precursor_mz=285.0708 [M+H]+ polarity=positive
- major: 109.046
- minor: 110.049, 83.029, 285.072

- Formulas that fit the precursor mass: C14H17ClO2S (-0.9 ppm), C12H13FN2O3S (+1.5 ppm), C7H8F4N6O2 (-3.4 ppm), C10H15F2O5P (+3.5 ppm), C9H11F3N2O5 (+5.3 ppm); 47 CHNOPSFCl formulas within 10 ppm
- What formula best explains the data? C12H13FN2O3S
- Formula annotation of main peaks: 109.046 C7H6F+
- Structure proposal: Cc1conc1CS(=O)(=O)NCc1cccc(F)c1
- MS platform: Bruker timsTOF Pro 2
- CE: 20 eV
- Collision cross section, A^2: 157.2
